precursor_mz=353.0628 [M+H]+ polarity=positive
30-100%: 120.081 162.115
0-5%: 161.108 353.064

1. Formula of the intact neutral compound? C15H16N2O4S2
2. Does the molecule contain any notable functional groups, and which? carboxylic acid, aniline nitrogen, sulfonamide, benzene ring, piperazine, thiophene
3. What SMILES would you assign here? c1cccc(N2CCN(S(=O)(=O)c3csc(C(=O)O)c3)CC2)c1
4. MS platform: Orbitrap ID-X
5. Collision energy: 30% (normalized)
